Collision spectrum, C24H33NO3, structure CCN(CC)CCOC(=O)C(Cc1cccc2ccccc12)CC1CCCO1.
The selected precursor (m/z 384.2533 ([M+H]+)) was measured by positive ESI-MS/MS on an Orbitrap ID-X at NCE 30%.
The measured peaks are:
strong (>30%): 100.1119
medium (5-30%): 85.0646 249.1281 267.1389
weak (<5%): 181.0652 384.2548
